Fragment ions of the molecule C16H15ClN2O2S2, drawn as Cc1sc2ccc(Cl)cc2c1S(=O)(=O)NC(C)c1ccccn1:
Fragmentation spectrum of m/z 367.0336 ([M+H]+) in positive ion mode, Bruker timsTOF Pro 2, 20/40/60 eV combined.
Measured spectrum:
strong:
106.0655 [C7H8N+]
medium:
78.0342 [C5H4N+]; 180.9876 [C9H6ClS+]; 185.0385; 196.9825; 367.0340 [C16H16ClN2O2S2+]
weak:
134.0188
Ion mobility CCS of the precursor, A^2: 178.9
